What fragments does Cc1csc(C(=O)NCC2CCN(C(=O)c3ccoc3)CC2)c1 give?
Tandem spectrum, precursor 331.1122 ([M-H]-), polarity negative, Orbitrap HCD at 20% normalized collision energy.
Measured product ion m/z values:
97.0110	100	C5H5S-
109.0288	8	C6H5O2-
233.0921	46	C12H13N2O3-
331.1111	76	C17H19N2O3S-
